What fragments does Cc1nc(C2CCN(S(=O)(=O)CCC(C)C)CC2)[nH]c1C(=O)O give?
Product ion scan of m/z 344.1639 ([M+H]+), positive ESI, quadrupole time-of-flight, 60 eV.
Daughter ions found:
strong (>30%): 135.056 82.066 108.069 163.111
medium (5-30%): 121.077 164.082 112.023 190.099 109.040 109.076 107.061 82.053
CCS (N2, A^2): 183.2
